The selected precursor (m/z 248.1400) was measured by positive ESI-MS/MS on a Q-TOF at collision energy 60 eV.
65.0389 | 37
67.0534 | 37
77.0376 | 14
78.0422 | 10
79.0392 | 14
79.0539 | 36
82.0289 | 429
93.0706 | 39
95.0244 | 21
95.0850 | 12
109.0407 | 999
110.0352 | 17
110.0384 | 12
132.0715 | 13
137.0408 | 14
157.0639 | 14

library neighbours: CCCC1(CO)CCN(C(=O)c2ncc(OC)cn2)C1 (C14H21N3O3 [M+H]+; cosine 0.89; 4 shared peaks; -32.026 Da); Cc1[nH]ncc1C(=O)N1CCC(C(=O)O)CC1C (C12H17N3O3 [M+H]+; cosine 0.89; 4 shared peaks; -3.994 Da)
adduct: [M+H-H2O]+
formula: C13H19N3O3
fragments: 109.0407 C5H5N2O+; 93.0706 C7H9+; 82.0289 C4H4NO+
smiles: COc1cnc(C(=O)NCC2CCCCC2O)nc1
name: N-{[(1S,2R)-2-hydroxycyclohexyl]methyl}-5-methoxypyrimidine-2-carboxamide
